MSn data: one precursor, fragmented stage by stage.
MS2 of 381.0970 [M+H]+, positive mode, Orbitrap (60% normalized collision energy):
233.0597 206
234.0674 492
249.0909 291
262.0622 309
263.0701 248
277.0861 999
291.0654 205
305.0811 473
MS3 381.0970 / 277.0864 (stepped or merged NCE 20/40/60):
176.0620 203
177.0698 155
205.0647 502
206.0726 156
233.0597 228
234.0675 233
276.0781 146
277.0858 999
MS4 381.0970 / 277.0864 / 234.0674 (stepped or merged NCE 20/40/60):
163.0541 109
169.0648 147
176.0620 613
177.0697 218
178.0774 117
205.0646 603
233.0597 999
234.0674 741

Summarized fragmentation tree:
C21H17O7+, minus C3H4O4 gives C18H13O3+, minus C2H3O gives C16H10O2+
FORMULA: C21H16O7
NP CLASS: Shikimates and Phenylpropanoids / Lignans
SMILES: COc1cc2c(O)c3c(c(-c4ccc5c(c4)OCO5)c2cc1OC)C(=O)OC3
NAME: Diphyllin
REPORTED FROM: Cleistanthus collinus, Justicia procumbens, Taiwania cryptomerioides, Haplophyllum vulcanicum, among others
